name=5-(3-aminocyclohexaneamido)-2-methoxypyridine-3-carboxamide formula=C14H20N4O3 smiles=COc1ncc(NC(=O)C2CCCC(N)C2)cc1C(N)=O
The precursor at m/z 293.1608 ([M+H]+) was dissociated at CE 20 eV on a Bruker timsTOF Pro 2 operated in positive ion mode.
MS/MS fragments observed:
#peak_mz | intensity
168.0775 | 1000
293.1611 | 511
126.0920 | 469
151.0510 | 299
276.1344 | 109
259.1092 | 83
